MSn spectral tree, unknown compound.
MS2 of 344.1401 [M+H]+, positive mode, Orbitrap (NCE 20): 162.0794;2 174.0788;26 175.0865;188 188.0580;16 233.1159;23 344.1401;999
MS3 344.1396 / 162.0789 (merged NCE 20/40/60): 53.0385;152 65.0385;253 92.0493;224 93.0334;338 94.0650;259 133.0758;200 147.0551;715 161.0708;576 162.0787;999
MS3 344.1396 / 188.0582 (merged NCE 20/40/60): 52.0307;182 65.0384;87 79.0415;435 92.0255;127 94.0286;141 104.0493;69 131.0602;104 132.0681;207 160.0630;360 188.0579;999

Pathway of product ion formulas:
C18H19FN3O3+, minus C9H9FNO2 gives C9H10N2O+
C18H19FN3O3+, minus C8H11FNO gives C10H8N2O2+
FORMULA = C18H18FN3O3
SMILES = Cn1cc(-c2ccco2)nc1CCNC(=O)COc1ccc(F)cc1
